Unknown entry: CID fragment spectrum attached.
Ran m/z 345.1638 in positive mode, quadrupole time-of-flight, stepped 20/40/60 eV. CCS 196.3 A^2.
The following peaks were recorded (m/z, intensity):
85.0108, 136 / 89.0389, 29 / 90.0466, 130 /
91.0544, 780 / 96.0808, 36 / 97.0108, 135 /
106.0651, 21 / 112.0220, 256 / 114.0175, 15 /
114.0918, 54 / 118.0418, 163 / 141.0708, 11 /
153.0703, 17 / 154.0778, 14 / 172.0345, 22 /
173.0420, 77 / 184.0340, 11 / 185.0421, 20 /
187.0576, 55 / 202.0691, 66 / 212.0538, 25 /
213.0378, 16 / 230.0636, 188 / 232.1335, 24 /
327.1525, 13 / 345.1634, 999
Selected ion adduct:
[M+H]+
Q: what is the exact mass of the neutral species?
344.1558
Precursor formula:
C19H25N2O2S+
Fragment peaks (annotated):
230.0636 C13H12NOS+; 202.0691 C12H12NS+; 118.0418 C8H6O+; 112.0220 C5H6NS+; 97.0108 C5H5S+; 91.0544 C7H7+; 90.0466 C7H6+; 85.0108 C4H5S+
What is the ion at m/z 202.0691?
C12H12NS+
Interpret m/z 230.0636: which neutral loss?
C6H13NO
Characteristic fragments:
91.0544 = benzyl/tropylium
What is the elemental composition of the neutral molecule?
C19H24N2O2S
double_bond_equivalents:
9
Groups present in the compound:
amide, alcohol, tertiary amine, benzene ring, piperidine, thiophene
In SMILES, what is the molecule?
O=C(NCc1ccsc1)c1ccc(CN2CCC(CO)CC2)cc1
